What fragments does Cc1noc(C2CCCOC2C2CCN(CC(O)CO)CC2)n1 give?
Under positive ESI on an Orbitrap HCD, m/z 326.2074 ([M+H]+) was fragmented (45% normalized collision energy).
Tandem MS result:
326.2075 = 100; 270.1700 = 41; 264.1706 = 35; 252.1599 = 30; 229.0970 = 18; 223.1440 = 21; 170.1173 = 51; 156.1015 = 23; 111.0549 = 22; 108.0804 = 19; 104.0702 = 44; 96.0804 = 25; 83.0236 = 20; 70.0648 = 40; 58.0649 = 22; 44.0493 = 49
